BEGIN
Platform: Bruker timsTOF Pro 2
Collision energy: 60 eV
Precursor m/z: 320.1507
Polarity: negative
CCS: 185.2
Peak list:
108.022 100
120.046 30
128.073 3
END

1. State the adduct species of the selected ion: [M-H]-
2. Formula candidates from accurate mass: C10H23N7O3S (-1.0 ppm), C17H23NO5 (+1.1 ppm), C13H24F5NS (+9.4 ppm), C14H27NO5S (-9.4 ppm); 27 CHNOPSFCl formulas within 10 ppm
3. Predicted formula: C17H23NO5
4. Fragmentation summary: 128.073 C6H10NO2-, 120.046 C7H6NO-, 108.022 C6H4O2-
5. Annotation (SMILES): CCCOc1ccc(OCC(=O)N2CCCC(C(=O)O)C2)cc1
